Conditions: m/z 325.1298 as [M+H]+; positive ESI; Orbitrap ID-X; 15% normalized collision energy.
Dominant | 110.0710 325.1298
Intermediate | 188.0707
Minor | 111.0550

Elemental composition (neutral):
C17H16N4O3
Which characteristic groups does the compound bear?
amide, imide, benzene ring, pyrimidine
Please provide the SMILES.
Cc1ccc2c(c1)C(=O)N(C(C)C(=O)Nc1ccnc(C)n1)C2=O
